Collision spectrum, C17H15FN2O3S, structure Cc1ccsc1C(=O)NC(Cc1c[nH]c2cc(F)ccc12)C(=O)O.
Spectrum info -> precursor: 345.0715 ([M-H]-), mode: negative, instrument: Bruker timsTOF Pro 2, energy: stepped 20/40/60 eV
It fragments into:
large: m/z 198.0229 [C8H8NO3S-] / 345.0720 [C17H14FN2O3S-]
medium: m/z 97.0121 [C5H5S-] / 134.0412 [C8H5FN-] / 154.0329 [C7H8NOS-] / 203.0626 [C11H8FN2O-] / 301.0826 [C16H14FN2OS-]
small: m/z 70.9965 / 140.0169 [C6H6NOS-] / 148.0571 [C9H7FN-] / 160.0569 [C10H7FN-] / 180.0116 [C8H6NO2S-]
Collision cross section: 178.0
